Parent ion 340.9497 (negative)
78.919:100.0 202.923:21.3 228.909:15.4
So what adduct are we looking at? [M-H]-. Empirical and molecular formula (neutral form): C13H9BrClFN2O. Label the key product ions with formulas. 78.919 Br-. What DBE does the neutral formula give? 9. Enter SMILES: c1cc(Br)c(CC(=O)Nc2ccncc2F)cc1Cl. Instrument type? Bruker timsTOF Pro 2. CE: 40 eV. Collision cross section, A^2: 164.5.
